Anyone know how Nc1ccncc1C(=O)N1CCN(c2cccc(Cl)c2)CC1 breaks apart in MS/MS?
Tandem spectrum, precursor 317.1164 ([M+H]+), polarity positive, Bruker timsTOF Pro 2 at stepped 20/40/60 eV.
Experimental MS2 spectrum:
317.1174 <1.00>
121.0400 <0.78>
78.0340 <0.47>
123.0555 <0.11>
197.0844 <0.10>
154.0424 <0.09>
93.0450 <0.08>
147.0556 <0.06>
119.0730 <0.06>
190.0983 <0.04>
164.0824 <0.04>
118.0656 <0.03>
95.0606 <0.02>
